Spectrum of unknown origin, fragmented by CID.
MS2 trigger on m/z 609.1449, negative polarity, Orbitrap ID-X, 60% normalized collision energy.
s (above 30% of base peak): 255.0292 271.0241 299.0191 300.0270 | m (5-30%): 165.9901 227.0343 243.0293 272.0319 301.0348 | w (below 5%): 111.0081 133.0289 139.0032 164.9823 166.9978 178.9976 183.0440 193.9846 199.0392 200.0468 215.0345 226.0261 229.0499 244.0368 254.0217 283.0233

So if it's [M-H]-, the molecule itself is 609.1449 + 1.0073 = 610.1522 Da.
5 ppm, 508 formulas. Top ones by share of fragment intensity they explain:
C32H26N4O7S -0.1 ppm, 100%
C26H25F3N4O10 -0.2 ppm, 100%
C27H30O16 -2.0 ppm, 98%
Tied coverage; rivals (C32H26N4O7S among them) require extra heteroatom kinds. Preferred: C27H30O16, -2.0 ppm, RDBE 13.
Explaining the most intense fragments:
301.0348 C15H9O7-, loss of C12H20O9
300.0270 C15H8O7-, loss of C12H21O9
299.0191 C15H7O7-, loss of C12H22O9
272.0319 C14H8O6-, loss of C13H21O10
271.0241 C14H7O6-, loss of C13H22O10
255.0292 C14H7O5-, loss of C13H22O11
Verdict: Sinocrassoside C1, formula C27H30O16, SMILES CC1OC(Oc2cc(O)c3c(=O)c(OC4OC(CO)C(O)C(O)C4O)c(-c4ccc(O)cc4)oc3c2O)C(O)C(O)C1O.
Metabolite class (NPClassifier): Shikimates and Phenylpropanoids > Flavonoids
